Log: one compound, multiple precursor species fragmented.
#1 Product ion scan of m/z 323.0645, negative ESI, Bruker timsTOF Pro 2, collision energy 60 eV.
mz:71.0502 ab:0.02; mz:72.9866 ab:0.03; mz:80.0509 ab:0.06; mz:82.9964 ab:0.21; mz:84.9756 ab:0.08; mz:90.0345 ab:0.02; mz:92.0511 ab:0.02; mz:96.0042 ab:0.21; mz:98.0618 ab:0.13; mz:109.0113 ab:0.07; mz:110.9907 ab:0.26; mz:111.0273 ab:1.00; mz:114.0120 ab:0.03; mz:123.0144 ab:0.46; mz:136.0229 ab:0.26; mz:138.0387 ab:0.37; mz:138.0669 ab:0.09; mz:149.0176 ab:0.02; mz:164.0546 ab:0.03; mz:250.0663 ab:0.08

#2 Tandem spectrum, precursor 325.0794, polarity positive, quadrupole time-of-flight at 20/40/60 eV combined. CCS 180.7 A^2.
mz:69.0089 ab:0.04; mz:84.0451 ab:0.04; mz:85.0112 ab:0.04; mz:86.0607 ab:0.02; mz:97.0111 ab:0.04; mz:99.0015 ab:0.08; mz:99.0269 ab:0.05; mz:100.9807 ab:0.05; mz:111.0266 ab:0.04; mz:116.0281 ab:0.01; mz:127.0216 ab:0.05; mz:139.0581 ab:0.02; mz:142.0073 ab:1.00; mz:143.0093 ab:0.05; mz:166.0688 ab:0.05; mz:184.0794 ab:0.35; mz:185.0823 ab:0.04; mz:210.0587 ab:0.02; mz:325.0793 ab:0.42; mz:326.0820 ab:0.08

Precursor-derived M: 324.0718 from 323.0645 as [M-H]-, 324.0721 from 325.0794 as [M+H]+.
{"formula": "C13H16N4O2S2", "fragments": "from the [M-H]- precursor, 138.0387 C7H8NS-, 136.0229 C7H6NS-, 123.0144 C6H5NS-, 111.0273 C6H7S-, 110.9907 C5H3OS-", "smiles": "Cc1nnc(NC(=O)N2CC(C)OC(c3ccsc3)C2)s1"}
